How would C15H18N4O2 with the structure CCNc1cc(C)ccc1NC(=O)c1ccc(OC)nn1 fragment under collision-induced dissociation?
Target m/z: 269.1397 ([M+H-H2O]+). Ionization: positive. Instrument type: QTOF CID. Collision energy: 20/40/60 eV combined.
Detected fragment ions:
**major (> 30 %)** 269.1390 241.1095 170.0835 169.0759
**moderate (5–30 %)** 155.0605 131.0613 157.0763 197.1064 212.0834 226.0842 185.0928 172.0991 183.0796
**minor (≤ 5 %)** 115.0549 118.0634
